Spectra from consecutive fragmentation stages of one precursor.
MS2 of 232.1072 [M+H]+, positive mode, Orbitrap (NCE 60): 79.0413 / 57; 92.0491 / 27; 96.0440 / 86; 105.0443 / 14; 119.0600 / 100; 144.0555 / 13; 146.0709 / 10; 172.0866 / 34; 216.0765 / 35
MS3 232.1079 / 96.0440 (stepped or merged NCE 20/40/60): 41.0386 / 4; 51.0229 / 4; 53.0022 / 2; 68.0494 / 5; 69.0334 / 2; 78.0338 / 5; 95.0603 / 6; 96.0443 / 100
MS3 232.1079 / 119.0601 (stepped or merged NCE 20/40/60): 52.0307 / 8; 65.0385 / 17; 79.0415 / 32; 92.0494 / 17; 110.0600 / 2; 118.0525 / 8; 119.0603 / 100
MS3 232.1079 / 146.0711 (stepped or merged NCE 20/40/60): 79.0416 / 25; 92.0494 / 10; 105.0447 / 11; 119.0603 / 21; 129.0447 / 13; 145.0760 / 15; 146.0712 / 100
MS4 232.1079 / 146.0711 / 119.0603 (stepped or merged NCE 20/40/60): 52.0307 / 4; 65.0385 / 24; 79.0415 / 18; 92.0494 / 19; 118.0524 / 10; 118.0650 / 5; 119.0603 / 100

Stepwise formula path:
C12H14N3O2+, minus C5H7NO2 gives C7H7N2+
C12H14N3O2+, minus C4H6O2 gives C8H8N3+, minus CHN gives C7H7N2+
{"formula": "C12H13N3O2", "smiles": "CC(C)c1cc(C(=O)O)nn1-c1ccncc1"}
